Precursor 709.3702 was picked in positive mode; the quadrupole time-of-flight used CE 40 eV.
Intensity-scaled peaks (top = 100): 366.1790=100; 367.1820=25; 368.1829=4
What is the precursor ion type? [2M+Na]+
Molecular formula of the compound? C19H25N3O3
